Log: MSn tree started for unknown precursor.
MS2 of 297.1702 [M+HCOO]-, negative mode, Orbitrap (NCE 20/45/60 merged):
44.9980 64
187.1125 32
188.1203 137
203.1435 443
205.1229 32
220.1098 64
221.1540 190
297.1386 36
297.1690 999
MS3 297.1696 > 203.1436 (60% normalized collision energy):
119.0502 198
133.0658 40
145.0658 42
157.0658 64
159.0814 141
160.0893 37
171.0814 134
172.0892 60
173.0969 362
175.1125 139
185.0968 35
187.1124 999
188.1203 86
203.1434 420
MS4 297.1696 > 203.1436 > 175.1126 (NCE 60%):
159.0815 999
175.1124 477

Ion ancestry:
C16H25O5- -(C2H6O4)-> C14H19O- -(C2H4)-> C12H15O-
Q: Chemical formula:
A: C15H24O3
Q: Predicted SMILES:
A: CC1=CC(=O)C2C(C)(C)CC(O)CC2(C)C1CO
Q: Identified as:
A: 2alpha,11-dihydroxy-6-oxodrim-7-ene
Q: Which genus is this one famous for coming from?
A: Aspergillus
